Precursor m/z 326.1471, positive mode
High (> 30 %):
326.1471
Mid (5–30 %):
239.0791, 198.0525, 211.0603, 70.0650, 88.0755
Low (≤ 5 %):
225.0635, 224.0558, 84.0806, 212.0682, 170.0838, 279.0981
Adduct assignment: [M+H]+
Formula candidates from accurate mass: C14H15N9O (-0.4 ppm), C16H18F3N3O (-1.1 ppm), C11H24N3O6P (-1.4 ppm); 19 CHNOPSFCl formulas within 5 ppm
MolecularFormula: C16H18F3N3O
Composition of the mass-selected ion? C16H19F3N3O+
Which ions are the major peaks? 239.0791 C12H10F3N2+; 225.0635 C11H8F3N2+; 224.0558 C11H7F3N2+; 198.0525 C10H7F3N+; 88.0755 C4H10NO+; 84.0806 C5H10N+; 70.0650 C4H8N+
Predicted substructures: alcohol, tertiary amine, benzene ring, pyridine, piperazine, trifluoromethyl
Output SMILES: OCCN1CCN(c2ccnc3cc(C(F)(F)F)ccc23)CC1
Instrument: Orbitrap ID-X
Which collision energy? merged NCE 20/60
